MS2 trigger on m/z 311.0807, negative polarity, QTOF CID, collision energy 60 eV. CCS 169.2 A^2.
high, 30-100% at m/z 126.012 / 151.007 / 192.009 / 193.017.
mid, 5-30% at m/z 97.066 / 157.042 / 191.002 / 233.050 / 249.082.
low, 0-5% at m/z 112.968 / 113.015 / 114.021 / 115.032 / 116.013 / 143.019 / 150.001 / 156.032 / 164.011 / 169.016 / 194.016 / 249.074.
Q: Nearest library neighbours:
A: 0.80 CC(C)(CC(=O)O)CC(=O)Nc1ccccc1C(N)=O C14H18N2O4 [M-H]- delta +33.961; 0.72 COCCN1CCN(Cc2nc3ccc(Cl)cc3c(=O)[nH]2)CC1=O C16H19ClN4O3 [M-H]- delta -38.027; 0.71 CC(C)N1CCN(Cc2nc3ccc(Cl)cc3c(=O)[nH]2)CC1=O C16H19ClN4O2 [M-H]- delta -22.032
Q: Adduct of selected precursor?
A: [M-H]-
Q: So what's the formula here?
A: C14H17ClN2O4
Q: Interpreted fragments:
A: 193.017 C9H6ClN2O-, 191.002 C9H4ClN2O-, 151.007 C7H4ClN2-, 126.012 C6H5ClN-, 97.066 C6H9O-
Q: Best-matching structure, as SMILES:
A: CC(C)(CC(=O)O)CC(=O)Nc1ccc(Cl)cc1C(N)=O
